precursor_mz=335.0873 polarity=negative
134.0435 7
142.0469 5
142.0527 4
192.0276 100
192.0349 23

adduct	[M-H]-
formula	C16H17FN2O3S
precursor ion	C16H16FN2O3S-
fragments	192.0276 C10H7FNS-
smiles	CC(C)(CNC(=O)c1cnc(Cc2ccc(F)cc2)s1)C(=O)O
name	3-({2-[(4-fluorophenyl)methyl]-1,3-thiazol-5-yl}formamido)-2,2-dimethylpropanoic acid
instrument	Bruker timsTOF Pro 2
collision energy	40 eV
ccs	187.3
